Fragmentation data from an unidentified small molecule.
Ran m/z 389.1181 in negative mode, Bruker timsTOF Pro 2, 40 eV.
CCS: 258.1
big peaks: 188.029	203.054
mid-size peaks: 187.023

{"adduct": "[M+HCOO]-", "formula": "C18H20N2O3S", "rdbe": "10", "groups": "amide, methoxy, benzene ring, thiophene", "smiles": "CNC(=O)C1CN(C(=O)c2cc(-c3ccc(OC)cc3)c(C)s2)C1", "name": "1-[4-(4-methoxyphenyl)-5-methylthiophene-2-carbonyl]-N-methylazetidine-3-carboxamide"}
